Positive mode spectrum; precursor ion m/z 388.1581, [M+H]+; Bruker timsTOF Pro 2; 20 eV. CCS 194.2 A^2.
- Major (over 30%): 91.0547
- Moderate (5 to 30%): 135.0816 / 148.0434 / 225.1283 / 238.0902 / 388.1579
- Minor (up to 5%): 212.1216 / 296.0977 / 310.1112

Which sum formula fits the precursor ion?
C21H26NO4S+
Peak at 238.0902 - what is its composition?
C12H16NO2S+
Proposed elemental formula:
C21H25NO4S
Structure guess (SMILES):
Cc1cccc(C)c1OCC(=O)N(Cc1ccccc1)C1CCS(=O)(=O)C1
